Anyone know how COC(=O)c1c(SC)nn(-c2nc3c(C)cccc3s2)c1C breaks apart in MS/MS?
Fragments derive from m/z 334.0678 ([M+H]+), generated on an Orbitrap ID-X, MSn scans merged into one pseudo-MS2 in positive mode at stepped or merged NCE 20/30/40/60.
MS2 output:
ABUNDANT (above 30% of base peak): m/z 302.042
LESS ABUNDANT (5-30%): m/z 74.990; 148.021; 174.025; 189.048; 217.997; 226.043; 227.051; 334.068
LOW ABUNDANCE (below 5%): m/z 163.045; 215.027; 287.018
